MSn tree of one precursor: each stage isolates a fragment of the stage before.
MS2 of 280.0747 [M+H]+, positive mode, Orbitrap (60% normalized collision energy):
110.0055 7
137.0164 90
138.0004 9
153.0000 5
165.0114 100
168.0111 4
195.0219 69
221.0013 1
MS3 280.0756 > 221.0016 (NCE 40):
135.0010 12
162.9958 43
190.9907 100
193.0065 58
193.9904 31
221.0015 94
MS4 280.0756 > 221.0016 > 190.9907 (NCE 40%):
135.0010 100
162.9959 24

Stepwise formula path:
C12H14N3O3S+ -(C3H9N)-> C9H5N2O3S+ -(CH2O)-> C8H3N2O2S+
FORMULA	C12H13N3O3S
SMILES	CC(C)NC(=O)Nc1nc2cc3c(cc2s1)OCO3
